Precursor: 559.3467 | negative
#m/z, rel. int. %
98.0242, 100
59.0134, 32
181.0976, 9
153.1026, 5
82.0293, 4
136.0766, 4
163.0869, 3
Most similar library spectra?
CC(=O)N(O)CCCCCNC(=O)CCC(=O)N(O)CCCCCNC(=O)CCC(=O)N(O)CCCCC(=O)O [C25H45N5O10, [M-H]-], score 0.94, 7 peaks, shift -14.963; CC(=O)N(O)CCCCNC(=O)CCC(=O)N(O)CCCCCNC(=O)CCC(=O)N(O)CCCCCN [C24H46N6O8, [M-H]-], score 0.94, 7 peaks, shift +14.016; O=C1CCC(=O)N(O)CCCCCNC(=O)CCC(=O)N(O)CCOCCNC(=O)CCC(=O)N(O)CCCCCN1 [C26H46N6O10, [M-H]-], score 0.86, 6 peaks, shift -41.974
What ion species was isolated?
[M-H]-
Chemical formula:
C25H48N6O8
Can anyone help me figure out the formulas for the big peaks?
181.0976 C9H13N2O2-; 153.1026 C8H13N2O-; 136.0766 C8H10NO-; 98.0242 C4H4NO2-; 82.0293 C4H4NO-; 59.0134 C2H3O2-
How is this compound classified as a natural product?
Fatty acids / Fatty amides / N-acyl amines
Any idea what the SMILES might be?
CC(=O)N(O)CCCCCNC(=O)CCC(=O)N(O)CCCCCNC(=O)CCC(=O)N(O)CCCCCN
Proposed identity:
deferoxamine
Top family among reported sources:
Streptomycetaceae
Which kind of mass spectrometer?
Orbitrap ID-X
Collision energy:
60% (normalized)
